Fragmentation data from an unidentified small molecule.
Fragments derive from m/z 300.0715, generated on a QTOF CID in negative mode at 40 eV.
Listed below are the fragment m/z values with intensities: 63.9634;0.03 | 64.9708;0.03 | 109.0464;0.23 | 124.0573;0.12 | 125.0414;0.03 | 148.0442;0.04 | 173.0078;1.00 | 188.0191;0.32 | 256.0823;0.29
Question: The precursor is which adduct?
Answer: [M-H]-
Question: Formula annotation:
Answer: C13H16FNO4S
Question: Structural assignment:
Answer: Cc1cc(F)cc(S(=O)(=O)N2CCCC(C(=O)O)C2)c1
